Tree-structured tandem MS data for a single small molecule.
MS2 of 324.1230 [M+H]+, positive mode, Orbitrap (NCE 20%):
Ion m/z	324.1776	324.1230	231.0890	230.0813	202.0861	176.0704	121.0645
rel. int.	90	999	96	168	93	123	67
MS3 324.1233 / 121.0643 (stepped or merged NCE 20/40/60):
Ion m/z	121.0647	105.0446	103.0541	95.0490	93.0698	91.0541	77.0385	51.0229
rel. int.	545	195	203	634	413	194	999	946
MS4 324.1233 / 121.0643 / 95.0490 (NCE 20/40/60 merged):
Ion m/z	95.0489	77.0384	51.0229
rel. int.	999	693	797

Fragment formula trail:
C19H18NO4+, minus C11H9NO3 gives C8H9O+, minus C2H2 gives C6H7O+
1. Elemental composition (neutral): C19H17NO4
2. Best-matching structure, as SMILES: Cc1cc(=O)oc2cc(NC(=O)C(C)Oc3ccccc3)ccc12
